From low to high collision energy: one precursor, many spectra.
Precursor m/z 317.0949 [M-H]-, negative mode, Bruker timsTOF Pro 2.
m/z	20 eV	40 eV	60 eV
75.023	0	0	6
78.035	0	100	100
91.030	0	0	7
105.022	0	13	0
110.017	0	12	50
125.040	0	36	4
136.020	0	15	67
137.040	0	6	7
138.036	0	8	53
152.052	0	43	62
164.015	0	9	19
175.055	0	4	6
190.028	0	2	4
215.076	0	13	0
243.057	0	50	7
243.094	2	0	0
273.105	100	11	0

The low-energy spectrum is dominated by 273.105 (C15H14FN2O2-), the high-energy spectrum by 78.035 (C5H4N-).
Formula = C16H15FN2O4
Smiles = c1ccc(C(=O)O)nc1C(=O)NC(C)c1ccc(OC)c(F)c1
